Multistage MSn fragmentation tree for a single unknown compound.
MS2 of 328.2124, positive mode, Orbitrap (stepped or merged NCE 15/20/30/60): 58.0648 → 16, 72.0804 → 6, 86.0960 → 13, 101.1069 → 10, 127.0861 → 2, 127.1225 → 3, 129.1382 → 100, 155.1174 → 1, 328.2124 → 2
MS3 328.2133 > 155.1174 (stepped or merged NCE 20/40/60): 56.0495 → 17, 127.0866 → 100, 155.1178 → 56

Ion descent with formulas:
C18H26N5O+ -(C10H11N3)-> C8H15N2O+
Q: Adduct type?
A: [M+H]+
Q: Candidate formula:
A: C18H25N5O
Q: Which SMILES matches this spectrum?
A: CCN1CCCN(C(=O)Nc2cnn(Cc3ccccc3)c2)CC1
